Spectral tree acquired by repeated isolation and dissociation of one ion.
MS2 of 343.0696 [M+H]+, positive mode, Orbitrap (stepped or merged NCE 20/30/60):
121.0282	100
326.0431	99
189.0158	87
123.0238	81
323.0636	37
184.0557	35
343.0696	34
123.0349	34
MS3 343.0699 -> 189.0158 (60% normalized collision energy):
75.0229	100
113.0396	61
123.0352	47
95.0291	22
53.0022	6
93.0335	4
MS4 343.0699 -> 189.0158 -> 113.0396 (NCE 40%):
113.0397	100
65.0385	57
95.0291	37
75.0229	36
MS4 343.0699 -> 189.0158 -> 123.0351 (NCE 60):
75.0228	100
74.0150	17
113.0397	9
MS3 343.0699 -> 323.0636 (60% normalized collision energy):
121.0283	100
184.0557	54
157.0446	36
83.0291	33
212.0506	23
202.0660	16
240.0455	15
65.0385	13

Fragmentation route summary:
C15H11F4N2O3+ -(C7H7FN2O)-> C8H4F3O2+
C15H11F4N2O3+ -(FH)-> C15H10F3N2O3+
Formula	C15H10F4N2O3
Smiles	NC(=O)c1cc(NC(=O)c2ccccc2OC(F)(F)F)ccc1F
Name	2-fluoro-5-[2-(trifluoromethoxy)benzamido]benzamide
